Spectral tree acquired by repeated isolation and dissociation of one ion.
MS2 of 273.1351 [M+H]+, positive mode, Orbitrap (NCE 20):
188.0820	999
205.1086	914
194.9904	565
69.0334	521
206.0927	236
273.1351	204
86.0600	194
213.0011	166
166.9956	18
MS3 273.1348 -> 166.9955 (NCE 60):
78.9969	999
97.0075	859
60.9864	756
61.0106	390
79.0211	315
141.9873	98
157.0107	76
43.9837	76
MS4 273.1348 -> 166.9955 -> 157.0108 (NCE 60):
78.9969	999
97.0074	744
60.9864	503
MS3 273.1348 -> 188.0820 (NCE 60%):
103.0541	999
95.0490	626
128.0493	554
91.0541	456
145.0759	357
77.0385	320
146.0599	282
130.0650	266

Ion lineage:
C14H17N4O2+ -(C4H7NO)-> C10H10N3O+
Composition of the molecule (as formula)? C14H16N4O2. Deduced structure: O=C(NC(Cc1ccccc1)c1n[nH]c(=O)[nH]1)C1CC1.
